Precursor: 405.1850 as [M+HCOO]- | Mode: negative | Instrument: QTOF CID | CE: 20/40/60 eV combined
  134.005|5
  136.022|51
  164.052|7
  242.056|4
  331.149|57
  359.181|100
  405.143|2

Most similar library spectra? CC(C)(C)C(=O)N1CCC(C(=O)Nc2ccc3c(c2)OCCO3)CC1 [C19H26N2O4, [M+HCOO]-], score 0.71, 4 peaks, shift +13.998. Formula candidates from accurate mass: C18H30FO4P (+0.6 ppm), C20H28N2O2S (-1.0 ppm), C28H24 (-2.8 ppm), C20H25FN2O3 (+5.2 ppm); 58 CHNOPSFCl formulas within 10 ppm. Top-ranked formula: C20H28N2O2S. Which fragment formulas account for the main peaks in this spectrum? 359.181 C20H27N2O2S-, 331.149 C18H23N2O2S-, 136.022 C7H6NS-. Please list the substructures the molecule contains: amide; thioether; benzene ring; piperidine. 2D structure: CC(C)(C)C(=O)N1CCC(C(=O)NC2CCSc3ccccc32)CC1.
